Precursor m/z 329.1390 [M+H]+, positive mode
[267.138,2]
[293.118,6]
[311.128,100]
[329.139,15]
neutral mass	328.1311
candidate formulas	C10H14F2N10O (-0.9 ppm), C19H20O5 (+2.0 ppm), C20H16N4O (-2.1 ppm), C9H18F2N6O5 (+3.2 ppm), C9H21FN6O4S (-3.6 ppm); 24 CHNOPSFCl formulas within 5 ppm
formula	C19H20O5
neutral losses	H2O (water) to 311.128, H4O2 (two waters) to 293.118
class	Benzenoids / Tetralins
groups	ketone, phenol, alcohol, benzene ring
smiles	CC1CC(=O)C2=C(CCC3(O)C2C(=O)c2cccc(O)c2C3O)C1
name	Panglimycin C
instrument	Orbitrap ID-X
collision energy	15% (normalized)
